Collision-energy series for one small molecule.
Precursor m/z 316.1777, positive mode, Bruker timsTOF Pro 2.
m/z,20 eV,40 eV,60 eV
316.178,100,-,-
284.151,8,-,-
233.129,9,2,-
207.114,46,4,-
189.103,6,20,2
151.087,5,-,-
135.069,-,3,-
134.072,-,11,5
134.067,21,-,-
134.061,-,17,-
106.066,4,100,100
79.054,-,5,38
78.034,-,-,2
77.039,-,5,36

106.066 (C7H8N+) becomes the base peak at high energy, while 316.178 (C16H22N5O2+) holds that role at low energy.
Anyone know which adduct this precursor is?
[M+H]+
Can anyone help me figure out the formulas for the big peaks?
207.114 C11H15N2O2+, 189.103 C11H13N2O+, 134.072 C7H8N3+, 134.061 C8H8NO+, 106.066 C7H8N+, 77.039 C6H5+
Candidate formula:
C16H21N5O2
Predicted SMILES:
COC1CC(c2nc(C)n[nH]2)N(C(=O)c2cc(C)c(C)cn2)C1
